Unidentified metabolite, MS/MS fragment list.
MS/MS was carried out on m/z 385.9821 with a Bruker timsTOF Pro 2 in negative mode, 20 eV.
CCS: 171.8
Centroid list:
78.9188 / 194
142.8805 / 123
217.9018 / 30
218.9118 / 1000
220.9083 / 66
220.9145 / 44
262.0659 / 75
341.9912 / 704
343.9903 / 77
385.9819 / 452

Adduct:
[M-H]-
Deduce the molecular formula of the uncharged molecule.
C13H14BrN3O4S
Propose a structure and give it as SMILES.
n1(C)nc(C)c(NS(=O)(=O)c2cc(C(=O)O)ccc2Br)c1C
